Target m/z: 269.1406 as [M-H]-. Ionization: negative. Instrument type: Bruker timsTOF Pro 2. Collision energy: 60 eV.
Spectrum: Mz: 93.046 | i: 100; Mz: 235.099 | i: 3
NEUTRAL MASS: 270.1481
PRECURSOR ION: C15H17N4O-
FRAGMENTS: 93.046 C5H5N2-
FORMULA: C15H18N4O
RDBE: 9
GROUPS: amide; aniline nitrogen; benzene ring; imidazole
SMILES: CN(C)c1cccc(C(=O)N2CCc3nc[nH]c3C2)c1
